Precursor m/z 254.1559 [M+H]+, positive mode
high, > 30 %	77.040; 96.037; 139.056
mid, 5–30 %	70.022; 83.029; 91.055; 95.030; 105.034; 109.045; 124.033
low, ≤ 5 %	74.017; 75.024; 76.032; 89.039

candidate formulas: C7H20FN7S (+0.5 ppm), C14H20FNO2 (+3.2 ppm), C14H23NOS (-5.6 ppm); 7 CHNOPSFCl formulas within 10 ppm
formula: C14H20FNO2
fragments: 139.056 C8H8FO+, 109.045 C7H6F+, 96.037 C6H5F+
smiles: COc1ccc(CNC(C)C2CCCO2)cc1F
instrument: Bruker timsTOF Pro 2
collision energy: 60 eV
